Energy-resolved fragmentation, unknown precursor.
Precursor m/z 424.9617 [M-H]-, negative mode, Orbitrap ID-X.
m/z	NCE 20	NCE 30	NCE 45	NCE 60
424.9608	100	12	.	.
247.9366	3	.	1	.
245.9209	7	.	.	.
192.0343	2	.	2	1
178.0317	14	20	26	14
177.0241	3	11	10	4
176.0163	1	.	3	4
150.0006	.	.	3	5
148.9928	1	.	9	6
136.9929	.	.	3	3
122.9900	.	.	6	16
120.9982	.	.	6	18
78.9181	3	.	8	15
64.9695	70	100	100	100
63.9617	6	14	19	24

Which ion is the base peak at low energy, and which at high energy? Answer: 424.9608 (C16H14BrN2O3S2-) and 64.9695 (HO2S-), respectively.
1. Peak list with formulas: 178.0317 C9H8NOS-; 177.0241 C9H7NOS-; 120.9982 C6H3NS-; 78.9181 Br-; 64.9695 HO2S-; 63.9617 O2S-
2. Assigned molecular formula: C16H15BrN2O3S2
3. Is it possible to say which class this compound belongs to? Benzene and substituted derivatives / Halobenzenes
4. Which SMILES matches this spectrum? O=S(=O)(NCc1ccc(Br)cc1)c1cc(-c2cc(CC)no2)cs1
